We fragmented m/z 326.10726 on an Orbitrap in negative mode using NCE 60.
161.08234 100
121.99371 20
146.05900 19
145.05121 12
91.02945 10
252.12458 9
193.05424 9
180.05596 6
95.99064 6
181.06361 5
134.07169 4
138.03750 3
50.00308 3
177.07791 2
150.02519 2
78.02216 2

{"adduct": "[M-H]-", "formula": "C16H17N5OS", "fragments": "161.08234 C8H9N4-, 146.05900 C7H6N4-, 145.05121 C7H5N4-", "rdbe": "11", "smiles": "CC(C)c1nnc2ccc(SCC(=O)Nc3ccccc3)nn12"}
